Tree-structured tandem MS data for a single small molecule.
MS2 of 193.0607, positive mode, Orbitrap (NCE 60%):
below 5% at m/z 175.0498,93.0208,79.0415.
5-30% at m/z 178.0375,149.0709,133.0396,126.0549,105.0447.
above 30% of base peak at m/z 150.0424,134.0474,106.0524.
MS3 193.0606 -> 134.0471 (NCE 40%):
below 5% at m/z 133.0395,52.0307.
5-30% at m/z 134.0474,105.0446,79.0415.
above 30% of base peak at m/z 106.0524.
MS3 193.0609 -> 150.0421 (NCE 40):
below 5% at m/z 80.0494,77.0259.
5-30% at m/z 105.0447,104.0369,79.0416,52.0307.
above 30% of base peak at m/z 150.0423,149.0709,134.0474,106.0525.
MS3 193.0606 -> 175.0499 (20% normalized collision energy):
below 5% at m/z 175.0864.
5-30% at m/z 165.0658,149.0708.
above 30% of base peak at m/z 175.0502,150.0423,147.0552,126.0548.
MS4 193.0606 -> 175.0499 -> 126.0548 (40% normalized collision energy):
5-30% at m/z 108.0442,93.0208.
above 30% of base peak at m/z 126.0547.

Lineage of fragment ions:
C9H9N2O3+ -(C2H3O2)-> C7H6N2O+
C9H9N2O3+ -(C2H3O)-> C7H6N2O2+
C9H9N2O3+ -(H2O)-> C9H7N2O2+
Ionization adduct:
[M+H]+
Formula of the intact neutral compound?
C9H8N2O3
SMILES:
COc1ccn2c(C(=O)O)cnc2c1
Substance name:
7-METHOXYIMIDAZO[1,2-A]PYRIDINE-3-CARBOXYLIC ACID
